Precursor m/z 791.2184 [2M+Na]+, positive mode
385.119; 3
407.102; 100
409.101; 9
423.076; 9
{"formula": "C18H19F3N2O2S", "instrument": "Bruker timsTOF Pro 2", "collision_energy": "40 eV", "ccs": "277.0"}
